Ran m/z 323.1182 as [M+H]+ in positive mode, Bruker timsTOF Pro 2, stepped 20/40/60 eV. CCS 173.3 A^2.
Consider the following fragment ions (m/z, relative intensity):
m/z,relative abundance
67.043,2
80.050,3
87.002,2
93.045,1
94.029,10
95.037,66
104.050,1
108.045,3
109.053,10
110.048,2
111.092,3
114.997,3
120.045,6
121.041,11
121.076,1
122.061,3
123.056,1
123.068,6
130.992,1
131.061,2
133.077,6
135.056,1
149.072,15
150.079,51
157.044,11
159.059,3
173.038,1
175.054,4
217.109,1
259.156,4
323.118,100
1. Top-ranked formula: C14H18N4O3S
2. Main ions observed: 157.044 C6H9N2OS+, 150.079 C8H10N2O+, 149.072 C8H9N2O+
3. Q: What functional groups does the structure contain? sulfonamide, pyridine, imidazole
4. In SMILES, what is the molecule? CC1CN(S(=O)(=O)c2cn(C(C)C)cn2)c2cccnc2O1
